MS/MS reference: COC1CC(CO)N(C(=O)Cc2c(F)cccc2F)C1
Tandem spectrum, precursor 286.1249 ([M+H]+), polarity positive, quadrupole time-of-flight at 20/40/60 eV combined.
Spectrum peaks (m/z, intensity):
peak_mz | I(rel) | ion
:-: | :-: | :-:
127.0363 | 100 | C7H5F2+
132.1025 | 67 | C6H14NO2+
286.1259 | 66 | C14H18F2NO3+
100.0767 | 22 | C5H10NO+
82.0665 | 15 | C5H8N+
114.0923 | 12 | C6H12NO+
268.1153 | 12 | C14H16F2NO2+
101.0207 | 6 | 
254.0996 | 5 | C13H14F2NO2+
107.0301 | 4 | 
80.0508 | 3 | 
Ion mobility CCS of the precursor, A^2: 159.0
